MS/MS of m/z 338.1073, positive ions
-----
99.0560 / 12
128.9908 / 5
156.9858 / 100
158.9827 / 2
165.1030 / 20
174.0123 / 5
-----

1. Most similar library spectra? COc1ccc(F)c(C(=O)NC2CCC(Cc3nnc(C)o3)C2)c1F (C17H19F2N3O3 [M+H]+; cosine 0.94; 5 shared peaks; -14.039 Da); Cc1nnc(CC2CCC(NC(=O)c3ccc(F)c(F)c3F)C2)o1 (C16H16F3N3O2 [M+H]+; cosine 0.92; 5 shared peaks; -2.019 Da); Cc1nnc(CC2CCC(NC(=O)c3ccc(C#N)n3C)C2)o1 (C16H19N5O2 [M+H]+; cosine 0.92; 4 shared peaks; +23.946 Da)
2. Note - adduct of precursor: [M+H]+
3. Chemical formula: C16H17ClFN3O2
4. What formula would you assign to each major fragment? 174.0123 C7H6ClFNO+; 156.9858 C7H3ClFO+; 128.9908 C6H3ClF+; 99.0560 C4H7N2O+
5. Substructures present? amide; benzene ring; aryl fluoride; aryl chloride
6. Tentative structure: Cc1nnc(CC2CCC(NC(=O)c3c(F)cccc3Cl)C2)o1
7. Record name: 2-chloro-6-fluoro-N-[(1S,3R)-3-[(5-methyl-1,3,4-oxadiazol-2-yl)methyl]cyclopentyl]benzamide
8. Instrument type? Bruker timsTOF Pro 2
9. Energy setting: 40 eV
10. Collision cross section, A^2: 171.2
